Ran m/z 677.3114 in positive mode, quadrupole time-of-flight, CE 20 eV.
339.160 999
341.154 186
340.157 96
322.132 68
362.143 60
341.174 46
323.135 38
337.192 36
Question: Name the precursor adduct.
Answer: [2M+H]+
Question: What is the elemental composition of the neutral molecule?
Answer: C16H23ClN4O2
Question: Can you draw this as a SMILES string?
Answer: CC(NC(=O)N1CCCC(CNC(N)=O)C1)c1cccc(Cl)c1
